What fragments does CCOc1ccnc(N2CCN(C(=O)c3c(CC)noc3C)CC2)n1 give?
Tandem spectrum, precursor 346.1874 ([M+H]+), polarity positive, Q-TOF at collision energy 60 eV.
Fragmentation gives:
(138.064, 11); (96.045, 24) = C5H6NO+; (82.029, 3) = C4H4NO+;
(68.013, 100) = C3H2NO+
